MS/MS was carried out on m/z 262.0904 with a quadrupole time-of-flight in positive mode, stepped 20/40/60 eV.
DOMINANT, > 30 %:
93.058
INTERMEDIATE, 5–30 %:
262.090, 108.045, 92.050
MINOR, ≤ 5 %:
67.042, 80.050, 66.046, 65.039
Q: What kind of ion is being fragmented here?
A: [M+H]+
Q: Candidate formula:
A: C14H15NO2S
Q: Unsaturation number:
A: 8
Q: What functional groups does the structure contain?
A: sulfone; benzene ring; pyridine
Q: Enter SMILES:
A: Cc1ccc(S(=O)(=O)Cc2ccncc2)cc1C
